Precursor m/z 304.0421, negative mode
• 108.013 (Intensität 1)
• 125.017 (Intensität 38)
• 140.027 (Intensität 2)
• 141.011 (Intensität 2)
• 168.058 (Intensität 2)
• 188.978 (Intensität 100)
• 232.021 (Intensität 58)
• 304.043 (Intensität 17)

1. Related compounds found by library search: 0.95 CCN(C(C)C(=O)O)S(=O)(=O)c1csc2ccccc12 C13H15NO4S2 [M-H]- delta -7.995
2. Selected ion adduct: [M-H]-
3. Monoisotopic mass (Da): 305.0489
4. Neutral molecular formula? C12H16ClNO4S
5. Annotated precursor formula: C12H15ClNO4S-
6. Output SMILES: CCN(C(C)C(=O)O)S(=O)(=O)c1ccc(Cl)c(C)c1
7. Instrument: Bruker timsTOF Pro 2
8. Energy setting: 20/40/60 eV combined
9. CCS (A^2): 165.1
